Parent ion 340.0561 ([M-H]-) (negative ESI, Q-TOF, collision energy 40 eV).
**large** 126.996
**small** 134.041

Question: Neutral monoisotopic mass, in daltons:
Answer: 341.0630
Question: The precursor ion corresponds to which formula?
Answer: C16H13ClF2NO3-
Question: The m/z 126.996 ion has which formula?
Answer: C6H4ClO-
Question: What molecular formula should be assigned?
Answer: C16H14ClF2NO3
Question: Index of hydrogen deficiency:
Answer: 9
Question: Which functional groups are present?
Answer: amide, benzene ring, aryl chloride
Question: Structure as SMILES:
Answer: O=C(COc1ccccc1Cl)NCc1ccc(OC(F)F)cc1
